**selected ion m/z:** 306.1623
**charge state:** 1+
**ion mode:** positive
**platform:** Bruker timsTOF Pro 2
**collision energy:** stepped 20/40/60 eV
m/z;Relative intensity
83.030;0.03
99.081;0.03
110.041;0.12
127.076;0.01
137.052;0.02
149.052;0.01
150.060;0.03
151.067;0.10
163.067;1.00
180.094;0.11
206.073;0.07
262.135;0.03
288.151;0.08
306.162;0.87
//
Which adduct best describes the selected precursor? [M+H]+. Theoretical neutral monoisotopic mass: 305.1540. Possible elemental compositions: C11H23F4N3S (+0.5 ppm), C16H20FN3O2 (+3.5 ppm), C13H24ClF4N (+5.5 ppm), C13H21F6N (-9.2 ppm); 24 CHNOPSFCl formulas within 10 ppm. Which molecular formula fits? C16H20FN3O2. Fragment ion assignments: 288.151 C16H19FN3O+, 206.073 C10H9FN3O+, 180.094 C9H11FN3+, 163.067 C9H8FN2+, 151.067 C8H8FN2+. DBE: 8. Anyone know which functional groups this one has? amide; benzene ring; imidazole; aryl fluoride. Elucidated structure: CC1OCCCC1C(=O)NCCc1nc2cc(F)ccc2[nH]1.
